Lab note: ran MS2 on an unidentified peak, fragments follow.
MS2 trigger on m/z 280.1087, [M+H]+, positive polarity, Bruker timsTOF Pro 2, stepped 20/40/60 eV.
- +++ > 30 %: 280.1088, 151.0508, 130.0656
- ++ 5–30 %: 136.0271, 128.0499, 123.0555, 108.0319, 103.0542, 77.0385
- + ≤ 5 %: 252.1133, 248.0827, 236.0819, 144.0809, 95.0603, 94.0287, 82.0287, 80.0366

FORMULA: C16H13N3O2
SMILES: COc1ccncc1NC(=O)c1ccc2ccccc2n1
